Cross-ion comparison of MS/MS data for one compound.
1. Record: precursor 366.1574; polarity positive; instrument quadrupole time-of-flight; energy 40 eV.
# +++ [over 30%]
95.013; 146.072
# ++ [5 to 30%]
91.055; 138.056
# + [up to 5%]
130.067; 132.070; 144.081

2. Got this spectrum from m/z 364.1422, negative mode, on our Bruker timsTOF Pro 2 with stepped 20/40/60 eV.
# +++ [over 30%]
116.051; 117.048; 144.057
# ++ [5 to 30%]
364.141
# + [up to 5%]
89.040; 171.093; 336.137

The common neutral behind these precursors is 365.1501 from 366.1574 as [M+H]+, 365.1495 from 364.1422 as [M-H]-.
1. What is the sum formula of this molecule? C19H19N5O3
2. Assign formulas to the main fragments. from the [M-H]- precursor, 144.057 C8H6N3-
3. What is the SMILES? CC(NC(=O)c1ccoc1)C(=O)N1CC(n2cc(-c3ccccc3)nn2)C1
4. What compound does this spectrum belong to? N-{1-oxo-1-[3-(4-phenyl-1H-1,2,3-triazol-1-yl)azetidin-1-yl]propan-2-yl}furan-3-carboxamide
